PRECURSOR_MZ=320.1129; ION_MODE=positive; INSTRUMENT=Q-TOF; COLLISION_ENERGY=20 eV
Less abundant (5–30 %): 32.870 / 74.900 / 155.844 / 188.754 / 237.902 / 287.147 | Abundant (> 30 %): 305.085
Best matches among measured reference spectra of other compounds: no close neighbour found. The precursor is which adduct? [M+H]+. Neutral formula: C17H18FNO2S. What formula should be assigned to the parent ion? C17H19FNO2S+. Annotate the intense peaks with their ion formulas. 305.085 C16H16FNO2S+. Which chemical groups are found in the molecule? amide; benzene ring; aryl fluoride. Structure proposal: CN(Cc1cccc(F)c1)C(=O)Cc1ccc(S(C)=O)cc1. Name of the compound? N-[(3-fluorophenyl)methyl]-2-(4-methanesulfinylphenyl)-N-methylacetamide.
